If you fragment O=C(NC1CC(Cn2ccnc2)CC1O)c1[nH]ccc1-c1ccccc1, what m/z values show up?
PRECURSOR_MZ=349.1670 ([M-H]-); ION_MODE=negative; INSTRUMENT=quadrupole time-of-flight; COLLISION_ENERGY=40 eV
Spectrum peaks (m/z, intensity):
m/z (Th): 67.0305,142.0659,167.0609,185.0722,263.1182,331.1574,349.1674
Intensity: 0.03,1.00,0.05,0.15,0.04,0.06,0.09
CCS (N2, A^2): 194.3
